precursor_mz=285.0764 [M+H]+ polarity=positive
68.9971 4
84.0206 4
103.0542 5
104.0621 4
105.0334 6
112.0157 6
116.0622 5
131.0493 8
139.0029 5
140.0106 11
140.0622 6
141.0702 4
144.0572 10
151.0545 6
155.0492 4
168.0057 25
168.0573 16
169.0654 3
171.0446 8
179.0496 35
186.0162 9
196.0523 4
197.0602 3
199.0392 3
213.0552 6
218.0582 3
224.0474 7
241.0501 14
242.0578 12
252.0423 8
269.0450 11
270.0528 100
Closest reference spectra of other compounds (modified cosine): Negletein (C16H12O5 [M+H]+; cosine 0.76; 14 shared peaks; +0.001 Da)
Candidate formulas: C17H16S2 (-0.8 ppm), C10H18Cl2N2O3 (-1.1 ppm), C13H13FO6 (-1.7 ppm), C16H12O5 (+2.3 ppm), C11H13ClF4N2 (-4.3 ppm); 20 CHNOPSFCl formulas within 5 ppm
Formula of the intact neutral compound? C16H12O5
Parent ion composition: C16H13O5+
Write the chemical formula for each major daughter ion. 270.0528 C15H10O5+; 242.0578 C14H10O4+; 241.0501 C14H9O4+
Metabolite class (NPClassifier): Shikimates and Phenylpropanoids / Flavonoids / Flavones
Record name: Wogonin
Please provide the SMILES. COc1c(O)cc(O)c2c(=O)cc(-c3ccccc3)oc12
Taxonomic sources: Scutellaria baicalensis, Scutellaria indica, Scutellaria altissima, among others
Instrument: Orbitrap ID-X
Which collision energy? NCE 60
